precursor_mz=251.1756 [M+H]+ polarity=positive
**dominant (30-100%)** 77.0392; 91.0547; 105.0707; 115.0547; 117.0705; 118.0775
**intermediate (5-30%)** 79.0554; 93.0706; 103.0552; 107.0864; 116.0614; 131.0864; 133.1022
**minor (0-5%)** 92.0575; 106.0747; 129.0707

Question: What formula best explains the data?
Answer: C14H22N2O2
Question: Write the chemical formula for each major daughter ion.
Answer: 117.0705 C9H9+; 115.0547 C9H7+; 105.0707 C8H9+; 91.0547 C7H7+; 77.0392 C6H5+
Question: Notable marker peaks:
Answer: 91.0547 = benzyl/tropylium, 77.0392 = phenyl
Question: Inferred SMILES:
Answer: Cc1ccc(CCNC(=O)NCC(C)O)c(C)c1
Question: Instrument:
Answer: Bruker timsTOF Pro 2
Question: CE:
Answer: 60 eV
Question: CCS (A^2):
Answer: 154.5
